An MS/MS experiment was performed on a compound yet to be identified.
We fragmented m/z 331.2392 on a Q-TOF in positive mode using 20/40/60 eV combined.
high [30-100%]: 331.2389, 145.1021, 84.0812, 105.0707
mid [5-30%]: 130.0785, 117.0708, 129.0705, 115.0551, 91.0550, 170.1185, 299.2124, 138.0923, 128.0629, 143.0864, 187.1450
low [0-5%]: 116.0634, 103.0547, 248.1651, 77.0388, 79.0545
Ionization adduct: [M+H]+. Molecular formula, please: C20H30N2O2. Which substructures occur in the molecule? amide, methoxy, secondary amine, benzene ring, piperidine. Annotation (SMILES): COCCC(=O)N1CCC(NC2CC(c3ccccc3C)C2)CC1. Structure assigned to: 3-methoxy-1-(4-{[3-(2-methylphenyl)cyclobutyl]amino}piperidin-1-yl)propan-1-one.
